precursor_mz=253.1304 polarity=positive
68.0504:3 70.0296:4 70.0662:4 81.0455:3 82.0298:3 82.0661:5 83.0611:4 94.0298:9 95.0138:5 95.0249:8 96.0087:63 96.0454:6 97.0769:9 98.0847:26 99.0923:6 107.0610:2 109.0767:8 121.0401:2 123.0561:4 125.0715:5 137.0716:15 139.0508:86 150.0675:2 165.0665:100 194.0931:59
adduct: [M+H]+
neutral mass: 252.1222
formula: C11H16N4O3
fragments: 165.0665 C8H9N2O2+, 139.0508 C6H7N2O2+, 96.0087 C4H2NO2+
smiles: CNC(=O)CN1CCN(C(=O)c2ccon2)CC1
instrument: Bruker timsTOF Pro 2
collision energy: 40 eV
ccs: 159.4
